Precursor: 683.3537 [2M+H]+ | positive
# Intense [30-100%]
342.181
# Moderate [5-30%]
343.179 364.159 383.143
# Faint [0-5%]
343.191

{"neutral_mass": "341.1739", "formula": "C19H23N3O3", "rdbe": "10", "smiles": "CC(C)C(=O)NC1CCCN(C(=O)c2cc(O)nc3ccccc23)C1", "instrument": "Bruker timsTOF Pro 2", "collision_energy": "20 eV", "ccs": "257.0"}
